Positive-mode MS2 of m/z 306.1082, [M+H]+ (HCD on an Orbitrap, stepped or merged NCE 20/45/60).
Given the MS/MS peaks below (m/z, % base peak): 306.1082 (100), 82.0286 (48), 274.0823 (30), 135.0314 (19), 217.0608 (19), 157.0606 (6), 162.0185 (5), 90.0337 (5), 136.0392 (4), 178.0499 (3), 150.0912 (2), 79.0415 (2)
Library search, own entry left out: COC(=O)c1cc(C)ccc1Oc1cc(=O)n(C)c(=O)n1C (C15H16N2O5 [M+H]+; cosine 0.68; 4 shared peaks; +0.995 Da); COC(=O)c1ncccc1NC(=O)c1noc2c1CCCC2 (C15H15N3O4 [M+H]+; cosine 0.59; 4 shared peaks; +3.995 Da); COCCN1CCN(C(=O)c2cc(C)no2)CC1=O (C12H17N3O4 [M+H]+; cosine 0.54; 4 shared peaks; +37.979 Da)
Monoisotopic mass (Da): 305.1012
Which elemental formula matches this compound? C14H15N3O5
Compound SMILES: COC(=O)Nc1cccc(Oc2cc(=O)n(C)c(=O)n2C)c1
